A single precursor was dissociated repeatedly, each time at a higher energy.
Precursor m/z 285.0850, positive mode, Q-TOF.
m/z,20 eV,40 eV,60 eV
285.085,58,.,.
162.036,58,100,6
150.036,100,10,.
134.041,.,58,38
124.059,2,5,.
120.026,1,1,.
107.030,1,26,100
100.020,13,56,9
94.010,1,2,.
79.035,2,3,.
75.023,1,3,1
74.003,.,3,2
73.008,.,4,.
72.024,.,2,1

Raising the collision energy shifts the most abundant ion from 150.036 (C5H6F2NO2+) to 107.030 (C4H5F2O+).
Adduct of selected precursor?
[M+H]+
Which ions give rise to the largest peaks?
150.036 C5H6F2NO2+; 134.041 C5H6F2NO+; 107.030 C4H5F2O+; 100.020 C4H3FNO+
From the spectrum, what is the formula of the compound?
C13H11F3N2O2
Which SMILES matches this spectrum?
O=C(c1cc2cc(F)ccc2[nH]1)N1CC(O)(C(F)F)C1
